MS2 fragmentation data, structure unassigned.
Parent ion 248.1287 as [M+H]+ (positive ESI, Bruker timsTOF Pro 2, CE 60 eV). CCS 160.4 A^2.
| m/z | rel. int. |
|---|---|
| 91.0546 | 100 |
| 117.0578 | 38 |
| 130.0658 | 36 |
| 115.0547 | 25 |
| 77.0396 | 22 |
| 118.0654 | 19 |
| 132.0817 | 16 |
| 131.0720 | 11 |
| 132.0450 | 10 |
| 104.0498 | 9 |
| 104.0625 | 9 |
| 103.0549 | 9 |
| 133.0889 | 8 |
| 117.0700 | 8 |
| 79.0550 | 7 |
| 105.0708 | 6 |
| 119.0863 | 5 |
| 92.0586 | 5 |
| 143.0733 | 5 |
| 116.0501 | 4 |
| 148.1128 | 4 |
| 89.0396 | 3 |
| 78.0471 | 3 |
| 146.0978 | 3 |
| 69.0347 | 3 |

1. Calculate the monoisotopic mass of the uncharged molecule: 247.1208
2. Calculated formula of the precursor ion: C14H18NO3+
3. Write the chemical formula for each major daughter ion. 132.0817 C9H10N+, 132.0450 C8H6NO+, 130.0658 C9H8N+, 118.0654 C8H8N+, 117.0578 C8H7N+, 115.0547 C9H7+, 91.0546 C7H7+, 77.0396 C6H5+
4. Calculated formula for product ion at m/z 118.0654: C8H8N+
5. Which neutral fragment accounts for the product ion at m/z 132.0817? C5H8O3
6. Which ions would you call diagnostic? 91.0546 = benzyl/tropylium, 77.0396 = phenyl
7. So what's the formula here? C14H17NO3
8. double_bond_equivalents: 7
9. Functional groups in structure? carboxylic acid; lactam; benzene ring
10. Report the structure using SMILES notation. CC(C)c1ccc(N2CCC(C(=O)O)C2=O)cc1
